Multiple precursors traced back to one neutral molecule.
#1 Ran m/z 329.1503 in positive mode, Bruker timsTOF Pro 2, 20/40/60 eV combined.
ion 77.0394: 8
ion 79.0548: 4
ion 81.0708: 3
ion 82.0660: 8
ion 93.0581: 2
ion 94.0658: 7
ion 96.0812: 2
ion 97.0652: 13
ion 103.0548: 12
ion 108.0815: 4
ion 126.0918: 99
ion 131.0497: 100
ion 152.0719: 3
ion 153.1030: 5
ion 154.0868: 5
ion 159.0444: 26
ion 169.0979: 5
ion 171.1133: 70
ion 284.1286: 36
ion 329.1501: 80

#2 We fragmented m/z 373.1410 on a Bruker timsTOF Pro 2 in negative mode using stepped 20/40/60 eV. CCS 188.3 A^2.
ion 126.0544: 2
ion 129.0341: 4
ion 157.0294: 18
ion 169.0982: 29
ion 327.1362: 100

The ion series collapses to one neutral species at 328.1430 from 329.1503 as [M+H]+; 328.1428 from 373.1410 as [M+HCOO]-.
1. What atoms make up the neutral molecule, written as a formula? C18H20N2O4
2. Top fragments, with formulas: from the [M+HCOO]- precursor, 327.1362 C18H19N2O4-; 169.0982 C8H13N2O2-; 157.0294 C10H5O2-; 129.0341 C9H5O-
3. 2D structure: C1C2COCCC2(C(N)=O)CN1C(=O)Cc1cc2ccccc2o1
